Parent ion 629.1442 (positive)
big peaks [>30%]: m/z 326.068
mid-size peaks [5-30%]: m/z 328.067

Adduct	[2M+Na]+
Neutral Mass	303.0777
Formula	C12H17NO6S
Fragments	326.068 C12H17NNaO6S+
Instrument	Bruker timsTOF Pro 2
Collision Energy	20/40/60 eV combined
Ccs	238.3
